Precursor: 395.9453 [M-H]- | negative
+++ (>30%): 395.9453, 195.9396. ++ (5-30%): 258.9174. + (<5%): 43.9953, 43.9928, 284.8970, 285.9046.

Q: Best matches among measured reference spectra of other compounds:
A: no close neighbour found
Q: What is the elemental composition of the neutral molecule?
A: C14H9BrFN3O3S
Q: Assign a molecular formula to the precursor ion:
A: C14H8BrFN3O3S-
Q: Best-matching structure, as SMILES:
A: N#Cc1cc(Br)cc(S(=O)(=O)NC(=O)Cc2ccc(F)cn2)c1
Q: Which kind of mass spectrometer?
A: Orbitrap ID-X
Q: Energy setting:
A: NCE 20
